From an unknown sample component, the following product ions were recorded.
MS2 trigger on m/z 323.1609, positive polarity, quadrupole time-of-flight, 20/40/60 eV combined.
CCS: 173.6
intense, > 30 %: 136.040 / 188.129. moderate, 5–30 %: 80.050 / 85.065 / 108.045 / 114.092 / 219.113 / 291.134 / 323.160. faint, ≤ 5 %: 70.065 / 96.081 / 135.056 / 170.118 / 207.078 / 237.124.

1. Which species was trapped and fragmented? [M+H]+
2. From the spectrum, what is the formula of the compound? C16H22N2O5
3. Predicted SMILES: COC(=O)CCN(CC1CCCO1)C(=O)c1ccc(C)[nH]c1=O
